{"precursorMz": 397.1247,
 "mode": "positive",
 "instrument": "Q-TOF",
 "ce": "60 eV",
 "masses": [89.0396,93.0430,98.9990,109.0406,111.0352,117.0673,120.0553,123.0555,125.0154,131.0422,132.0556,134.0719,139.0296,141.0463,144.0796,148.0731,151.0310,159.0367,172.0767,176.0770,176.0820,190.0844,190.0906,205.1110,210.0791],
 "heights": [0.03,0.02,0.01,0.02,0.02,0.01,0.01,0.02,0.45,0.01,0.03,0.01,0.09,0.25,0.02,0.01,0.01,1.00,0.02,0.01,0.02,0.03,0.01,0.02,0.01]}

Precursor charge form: [M+H]+
Exact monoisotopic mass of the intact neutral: 396.1165
Molecular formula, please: C18H19ClF2N4O2
Single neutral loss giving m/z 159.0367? C12H15ClN2O
What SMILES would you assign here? Cn1cc(C(=O)N2CCN(C(=O)Cc3ccc(Cl)cc3)CC2)c(C(F)F)n1
Proposed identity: 2-(4-chlorophenyl)-1-{4-[3-(difluoromethyl)-1-methyl-1H-pyrazole-4-carbonyl]piperazin-1-yl}ethan-1-one
